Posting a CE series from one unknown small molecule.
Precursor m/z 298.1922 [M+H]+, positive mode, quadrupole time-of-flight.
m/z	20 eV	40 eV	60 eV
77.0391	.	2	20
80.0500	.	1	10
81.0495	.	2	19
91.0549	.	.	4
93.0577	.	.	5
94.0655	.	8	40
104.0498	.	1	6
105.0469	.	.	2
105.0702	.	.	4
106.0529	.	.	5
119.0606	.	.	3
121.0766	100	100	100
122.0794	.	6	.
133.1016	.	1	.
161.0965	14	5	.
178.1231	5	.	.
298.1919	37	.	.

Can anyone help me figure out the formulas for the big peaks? 161.0965 C11H13O+; 121.0766 C7H9N2+; 94.0655 C6H8N+; 77.0391 C6H5+
Provide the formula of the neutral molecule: C18H23N3O
What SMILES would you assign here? C1(NC(=O)c2cccc(C(C)(C)C)c2)CCc2cn[nH]c2C1
